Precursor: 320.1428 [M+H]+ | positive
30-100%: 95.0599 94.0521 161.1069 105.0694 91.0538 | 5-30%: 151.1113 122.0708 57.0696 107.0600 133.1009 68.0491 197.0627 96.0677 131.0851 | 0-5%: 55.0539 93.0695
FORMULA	C16H21N3O2S
DIAGNOSTIC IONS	57.0696 = butyl cation
SMILES	CC(C)(C)c1ccc(S(=O)(=O)N2CCc3nc[nH]c3C2)cc1
INSTRUMENT	Orbitrap ID-X
COLLISION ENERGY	NCE 60
